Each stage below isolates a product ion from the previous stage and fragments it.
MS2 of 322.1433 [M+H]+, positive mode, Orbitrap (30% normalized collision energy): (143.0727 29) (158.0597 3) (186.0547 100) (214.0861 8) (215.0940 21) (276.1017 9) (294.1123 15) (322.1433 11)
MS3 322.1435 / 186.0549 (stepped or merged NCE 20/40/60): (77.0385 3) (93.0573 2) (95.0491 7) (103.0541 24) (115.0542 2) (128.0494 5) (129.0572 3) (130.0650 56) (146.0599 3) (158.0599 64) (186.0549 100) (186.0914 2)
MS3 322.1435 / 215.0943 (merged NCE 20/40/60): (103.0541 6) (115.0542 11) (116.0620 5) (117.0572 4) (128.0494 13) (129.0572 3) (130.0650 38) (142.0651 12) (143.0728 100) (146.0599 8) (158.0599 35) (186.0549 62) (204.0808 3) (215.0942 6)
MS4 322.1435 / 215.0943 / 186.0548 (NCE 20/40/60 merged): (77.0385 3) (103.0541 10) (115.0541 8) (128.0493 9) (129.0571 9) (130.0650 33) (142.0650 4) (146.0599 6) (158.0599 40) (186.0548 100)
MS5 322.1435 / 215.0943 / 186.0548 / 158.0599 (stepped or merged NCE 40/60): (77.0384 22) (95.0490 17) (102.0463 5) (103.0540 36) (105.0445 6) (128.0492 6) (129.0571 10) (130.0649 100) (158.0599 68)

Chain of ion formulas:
C20H20NO3+, minus C9H12O gives C11H8NO2+
C20H20NO3+, minus C7H7O gives C13H13NO2+, minus C2H5 gives C11H8NO2+, minus CO gives C10H8NO+
{"formula": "C20H19NO3", "smiles": "CCOC(=O)c1cc2ccccc2nc1COc1ccccc1C"}
